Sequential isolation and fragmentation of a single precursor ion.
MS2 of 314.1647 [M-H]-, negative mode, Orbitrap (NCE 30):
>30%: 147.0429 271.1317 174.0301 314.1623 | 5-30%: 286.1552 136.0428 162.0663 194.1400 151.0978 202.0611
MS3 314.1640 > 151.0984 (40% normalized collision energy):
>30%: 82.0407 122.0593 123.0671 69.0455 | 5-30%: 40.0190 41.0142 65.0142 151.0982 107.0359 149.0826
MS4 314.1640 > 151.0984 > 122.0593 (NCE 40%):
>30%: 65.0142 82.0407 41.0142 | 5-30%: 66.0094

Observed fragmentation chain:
C13H24N5O2S- -(C6H13NO2S)-> C7H11N4- -(C2H5)-> C5H6N4-
What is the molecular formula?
C13H25N5O2S
Structure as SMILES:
c1(NCCNS(=O)(=O)CCCC)cc(NCC)nc(C)n1
